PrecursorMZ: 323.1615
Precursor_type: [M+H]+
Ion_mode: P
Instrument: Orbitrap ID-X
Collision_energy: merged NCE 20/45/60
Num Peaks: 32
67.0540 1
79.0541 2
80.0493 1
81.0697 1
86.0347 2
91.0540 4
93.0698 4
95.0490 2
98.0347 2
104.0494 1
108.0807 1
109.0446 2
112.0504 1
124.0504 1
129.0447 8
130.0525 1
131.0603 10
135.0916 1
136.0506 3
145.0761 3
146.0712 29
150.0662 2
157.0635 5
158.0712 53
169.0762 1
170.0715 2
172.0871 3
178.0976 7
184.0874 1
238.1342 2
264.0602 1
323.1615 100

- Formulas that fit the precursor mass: C17H18N6O (0.0 ppm), C9H19F5N6O (+0.5 ppm), C9H20ClFN10 (-0.8 ppm), C22H20F2 (+2.8 ppm), C16H31ClS2 (-4.2 ppm); 20 CHNOPSFCl formulas within 5 ppm
- What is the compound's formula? C17H18N6O
- Fragment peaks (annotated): 178.0976 C9H12N3O+, 158.0712 C9H8N3+, 146.0712 C8H8N3+, 131.0603 C8H7N2+, 129.0447 C8H5N2+
- Canonical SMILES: O=c1[nH]nc(C2C(C3CC3)CCN2c2ncnc3ccccc23)[nH]1
